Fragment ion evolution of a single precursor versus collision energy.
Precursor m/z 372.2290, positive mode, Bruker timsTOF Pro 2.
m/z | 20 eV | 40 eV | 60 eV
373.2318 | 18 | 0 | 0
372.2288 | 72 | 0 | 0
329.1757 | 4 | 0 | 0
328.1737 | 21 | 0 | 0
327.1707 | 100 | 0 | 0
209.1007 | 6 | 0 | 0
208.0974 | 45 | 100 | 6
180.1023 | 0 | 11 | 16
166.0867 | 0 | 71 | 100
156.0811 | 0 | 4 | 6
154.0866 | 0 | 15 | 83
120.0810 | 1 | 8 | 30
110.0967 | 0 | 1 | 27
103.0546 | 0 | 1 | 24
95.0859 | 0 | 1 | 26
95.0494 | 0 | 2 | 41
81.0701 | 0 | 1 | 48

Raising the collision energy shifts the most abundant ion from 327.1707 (C19H23N2O3+) to 166.0867 (C9H12NO2+).
ADDUCT: [M+H]+
FORMULA: C21H29N3O3
SMILES: CN(C)C(CNC(=O)CCN1C(=O)C2CCCCC2C1=O)c1ccccc1
